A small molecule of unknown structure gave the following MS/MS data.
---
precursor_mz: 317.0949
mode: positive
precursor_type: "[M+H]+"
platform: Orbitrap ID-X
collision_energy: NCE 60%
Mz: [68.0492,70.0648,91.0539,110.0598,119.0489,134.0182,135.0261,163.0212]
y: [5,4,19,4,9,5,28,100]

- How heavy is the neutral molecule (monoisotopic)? 316.0882
- Elemental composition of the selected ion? C16H17N2O3S+
- Which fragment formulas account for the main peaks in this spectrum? 163.0212 C9H7OS+; 135.0261 C8H7S+; 68.0492 C4H6N+
- Assignment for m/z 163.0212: C9H7OS+
- Which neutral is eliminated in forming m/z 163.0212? C7H10N2O2
- what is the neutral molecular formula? C16H16N2O3S
- how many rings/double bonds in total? 10
- Which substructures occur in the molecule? amide; furan; thiophene
- Top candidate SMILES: Cc1noc(C)c1CC(=O)NCc1cc(-c2ccco2)cs1
